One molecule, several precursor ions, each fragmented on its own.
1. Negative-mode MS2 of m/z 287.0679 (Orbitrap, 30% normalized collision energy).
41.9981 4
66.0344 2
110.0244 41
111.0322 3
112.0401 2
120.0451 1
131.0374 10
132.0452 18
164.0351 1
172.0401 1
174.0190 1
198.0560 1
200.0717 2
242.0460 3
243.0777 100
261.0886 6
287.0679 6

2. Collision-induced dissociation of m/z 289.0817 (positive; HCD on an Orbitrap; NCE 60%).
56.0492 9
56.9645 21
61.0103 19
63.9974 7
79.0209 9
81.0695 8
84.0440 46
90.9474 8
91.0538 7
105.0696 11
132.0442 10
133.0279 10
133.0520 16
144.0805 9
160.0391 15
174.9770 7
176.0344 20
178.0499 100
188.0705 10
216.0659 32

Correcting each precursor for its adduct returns 288.0752 from 287.0679 as [M-H]-; 288.0744 from 289.0817 as [M+H]+.
Which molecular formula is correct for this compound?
C14H12N2O5
Assign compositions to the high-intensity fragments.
from the [M+H]+ precursor, 216.0659 C12H10NO3+; 178.0499 C9H8NO3+; 176.0344 C9H6NO3+; 133.0520 C8H7NO+; 84.0440 C4H6NO+
Top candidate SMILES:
O=C1CCC(N2Cc3ccc(C(=O)O)cc3C2=O)C(=O)N1
